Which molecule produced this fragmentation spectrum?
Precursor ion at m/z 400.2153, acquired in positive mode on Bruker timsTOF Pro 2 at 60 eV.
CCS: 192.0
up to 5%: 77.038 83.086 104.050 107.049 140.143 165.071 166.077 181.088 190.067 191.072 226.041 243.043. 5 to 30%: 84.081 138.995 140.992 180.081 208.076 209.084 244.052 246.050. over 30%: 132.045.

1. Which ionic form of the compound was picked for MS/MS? [M+H]+
2. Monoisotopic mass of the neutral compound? 399.2077
3. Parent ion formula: C23H31ClN3O+
4. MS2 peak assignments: 244.052 C14H11ClNO+, 208.076 C14H10NO+, 181.088 C13H11N+, 180.081 C13H10N+, 138.995 C7H4ClO+, 132.045 C8H6NO+, 84.081 C5H10N+, 77.038 C6H5+
5. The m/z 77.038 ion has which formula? C6H5+
6. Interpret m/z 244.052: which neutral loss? C9H20N2
7. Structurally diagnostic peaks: 84.081 = tetrahydropyridinium (piperidine type); 77.038 = phenyl
8. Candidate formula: C23H30ClN3O
9. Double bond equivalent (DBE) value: 10
10. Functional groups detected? amide, secondary amine, benzene ring, piperidine, aryl chloride
11. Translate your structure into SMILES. CC1(C)CC(NCc2cccc(NC(=O)c3ccccc3Cl)c2)CC(C)(C)N1
12. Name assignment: 2-chloro-N-(3-{[(2,2,6,6-tetramethylpiperidin-4-yl)amino]methyl}phenyl)benzamide
